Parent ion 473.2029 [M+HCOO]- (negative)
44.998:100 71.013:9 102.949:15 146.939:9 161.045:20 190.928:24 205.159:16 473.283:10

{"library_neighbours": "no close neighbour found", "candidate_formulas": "C17H37ClN4O2S2 (+0.1 ppm), C21H32O9 (+0.2 ppm), C15H31ClF2N8S (-0.5 ppm), C20H27F3N4O3 (+2.7 ppm), C21H34FN2O2PS (-3.7 ppm); 63 CHNOPSFCl formulas within 5 ppm", "formula": "C21H32O9", "groups": "lactone, alcohol, glycoside", "smiles": "C=CC1(C)CC(O)C2C(C)C(=O)OC2C1C(C)=COC1OC(CO)C(O)C(O)C1O", "instrument": "Orbitrap ID-X", "collision_energy": "NCE 20/30/60 merged"}
